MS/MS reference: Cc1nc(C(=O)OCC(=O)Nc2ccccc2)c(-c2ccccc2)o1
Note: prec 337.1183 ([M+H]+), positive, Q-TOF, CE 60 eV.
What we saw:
peak_mz	RA %	ion
77.0390	33	C6H5+
103.0548	23
105.0341	100	C7H5O+
130.0656	25	C9H8N+
